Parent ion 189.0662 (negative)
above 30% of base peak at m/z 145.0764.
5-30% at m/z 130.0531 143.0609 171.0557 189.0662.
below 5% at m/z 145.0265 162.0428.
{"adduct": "[M-H]-", "neutral_mass": "190.0742", "formula": "C10H10N2O2", "rdbe": "7", "smiles": "O=C(O)CCc1nc2ccccc2[nH]1", "name": "Procodazole", "instrument": "Orbitrap ID-X", "collision_energy": "NCE 30"}
